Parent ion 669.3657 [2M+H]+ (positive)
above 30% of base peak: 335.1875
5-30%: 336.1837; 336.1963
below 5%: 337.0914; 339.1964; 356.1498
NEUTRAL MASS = 334.1794
FORMULA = C20H22N4O
FRAGMENTS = 335.1875 C20H23N4O+
INSTRUMENT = Bruker timsTOF Pro 2
COLLISION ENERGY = 20 eV
CCS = 252.3
